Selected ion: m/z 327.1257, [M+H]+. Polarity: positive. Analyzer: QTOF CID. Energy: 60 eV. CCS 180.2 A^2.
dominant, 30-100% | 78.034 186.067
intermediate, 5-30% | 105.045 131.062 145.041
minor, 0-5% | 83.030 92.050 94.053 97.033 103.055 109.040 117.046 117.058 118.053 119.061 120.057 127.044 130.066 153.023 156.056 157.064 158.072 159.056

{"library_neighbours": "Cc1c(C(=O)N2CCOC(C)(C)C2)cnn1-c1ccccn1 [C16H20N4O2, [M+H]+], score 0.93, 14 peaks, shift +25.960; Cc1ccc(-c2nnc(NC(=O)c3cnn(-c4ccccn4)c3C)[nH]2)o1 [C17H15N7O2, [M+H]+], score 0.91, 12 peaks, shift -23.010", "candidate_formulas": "C17H15FN4O2 (+1.6 ppm), C17H24ClO2P (-5.6 ppm), C20H22S2 (+6.5 ppm), C11H20ClFN4O4 (+8.3 ppm); 56 CHNOPSFCl formulas within 10 ppm", "formula": "C17H15FN4O2", "rdbe": "12", "groups": "amide; methoxy; benzene ring; pyridine; pyrazole; aryl fluoride", "smiles": "c1cc(F)cc(NC(=O)c2cnn(-c3ccccn3)c2C)c1OC"}
